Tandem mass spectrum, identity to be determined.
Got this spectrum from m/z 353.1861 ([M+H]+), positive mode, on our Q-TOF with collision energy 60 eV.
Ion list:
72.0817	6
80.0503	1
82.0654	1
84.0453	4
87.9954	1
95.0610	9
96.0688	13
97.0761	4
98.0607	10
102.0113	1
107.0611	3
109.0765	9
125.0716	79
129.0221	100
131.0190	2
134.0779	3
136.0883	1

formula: C16H25ClN6O
rdbe: 7
smiles: CCN1CCOC(CNCc2c(Cl)cnn2C)C1c1cnn(C)c1
